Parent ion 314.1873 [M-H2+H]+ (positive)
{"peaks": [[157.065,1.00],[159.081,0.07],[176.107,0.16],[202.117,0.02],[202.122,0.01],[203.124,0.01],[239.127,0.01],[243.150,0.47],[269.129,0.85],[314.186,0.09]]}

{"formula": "C18H25N3O2", "groups": "amide, urea, benzene ring, pyrrolidine", "name": "N-ethyl-3-(7-methyl-2,3-dihydro-1H-indene-4-amido)pyrrolidine-1-carboxamide", "smiles": "CCNC(=O)N1CCC(NC(=O)c2ccc(C)c3c2CCC3)C1", "instrument": "Bruker timsTOF Pro 2", "collision_energy": "20 eV", "ccs": "179.8"}
